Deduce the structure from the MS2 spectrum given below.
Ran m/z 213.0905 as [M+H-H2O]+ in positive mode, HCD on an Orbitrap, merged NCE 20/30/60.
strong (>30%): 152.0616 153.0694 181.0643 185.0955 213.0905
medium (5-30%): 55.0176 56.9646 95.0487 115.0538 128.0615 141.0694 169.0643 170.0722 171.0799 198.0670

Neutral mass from [M+H-H2O]+: 213.0905 + 17.0033 = 230.0938 Da.
Tolerance 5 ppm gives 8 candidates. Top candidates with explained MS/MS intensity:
C14H14O3 -2.2 ppm, 98%
C5H16FN4O3P -2.7 ppm, 94%
C7H11FN6O2 +4.5 ppm, 75%
Final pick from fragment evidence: C14H14O3, at -2.2 ppm, RDBE 8.
Identify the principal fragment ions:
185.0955 C13H13O+, loss of carbon monoxide (CO)
181.0643 C13H9O+, loss of methanol (CH4O)
170.0722 C12H10O+, loss of C2H3O
153.0694 C12H9+, loss of C2H4O2
152.0616 C12H8+, loss of C2H5O2
141.0694 C11H9+, loss of C3H4O2
55.0176 C3H3O+, loss of C11H10O
Substructure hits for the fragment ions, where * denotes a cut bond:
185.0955 *C=C(CC(*)C=Cc1ccccc1)OC
55.0176 *C=C(*)OC
Pathway, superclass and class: Shikimates and Phenylpropanoids / Styrylpyrones
What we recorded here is Kawain, with formula C14H14O3 and SMILES c1(C=CC2CC(OC)=CC(=O)O2)ccccc1.
